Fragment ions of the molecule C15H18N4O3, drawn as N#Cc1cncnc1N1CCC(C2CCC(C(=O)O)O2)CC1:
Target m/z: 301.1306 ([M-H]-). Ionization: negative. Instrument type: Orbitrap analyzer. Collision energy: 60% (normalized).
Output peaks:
```
• 41.0028(6) = C2HO-
• 41.9980(5)
• 43.0184(8) = C2H3O-
• 72.9926(34) = C2HO3-
• 92.0248(22) = C4H2N3-
• 119.0357(100) = C5H3N4-
• 123.0810(18) = C8H11O-
• 132.0435(7) = C6H4N4-
```
